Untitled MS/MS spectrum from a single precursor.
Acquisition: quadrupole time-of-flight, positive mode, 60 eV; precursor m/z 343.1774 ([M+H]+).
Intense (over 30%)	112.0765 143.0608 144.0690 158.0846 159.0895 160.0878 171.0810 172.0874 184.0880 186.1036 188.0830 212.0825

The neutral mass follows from [M+H]+ as 343.1774 - 1.0073 = 342.1701 Da.
Only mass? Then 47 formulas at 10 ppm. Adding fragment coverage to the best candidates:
C9H24FN8O3P +2.4 ppm, 90%
C18H22N4O3 +2.7 ppm, 100%
C12H23N8O2P +5.7 ppm, 85%
C11H19FN10O2 +7.2 ppm, 92%
Of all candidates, C18H22N4O3 explains the product ions best (+2.7 ppm, RDBE 10).
Major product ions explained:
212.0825 C12H10N3O+, loss of C6H13NO2
186.1036 C11H12N3+, loss of C7H11NO3
184.0880 C11H10N3+, loss of C7H13NO3
172.0874 C10H10N3+, loss of C8H13NO3
158.0846 C10H10N2+, loss of C8H13N2O3
144.0690 C9H8N2+, loss of C9H15N2O3
112.0765 C6H10NO+, loss of C12H13N3O2
Substructures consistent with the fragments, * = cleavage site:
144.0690 *c1cnc2nc(C)ccc2c1*
112.0765 *CCN(CC*)C(C)=O
Verdict: CCOC(=O)c1cnc2nc(C)ccc2c1N1CCN(C(C)=O)CC1 (formula C18H22N4O3).
